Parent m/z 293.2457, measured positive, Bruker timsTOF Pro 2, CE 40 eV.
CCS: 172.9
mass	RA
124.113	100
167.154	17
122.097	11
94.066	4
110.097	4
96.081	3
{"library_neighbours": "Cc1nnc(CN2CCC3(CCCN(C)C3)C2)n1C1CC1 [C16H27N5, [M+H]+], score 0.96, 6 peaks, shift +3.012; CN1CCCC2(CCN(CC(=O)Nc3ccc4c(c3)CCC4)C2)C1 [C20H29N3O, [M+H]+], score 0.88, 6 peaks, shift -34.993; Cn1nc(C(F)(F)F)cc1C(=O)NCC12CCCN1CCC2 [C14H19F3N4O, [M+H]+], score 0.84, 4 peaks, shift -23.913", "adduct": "[M+H]+", "formula": "C15H28N6", "fragments": "167.154 C10H19N2+; 124.113 C8H14N+; 122.097 C8H12N+", "smiles": "CCCCn1nnnc1CN1CCC2(CCCN(C)C2)C1"}
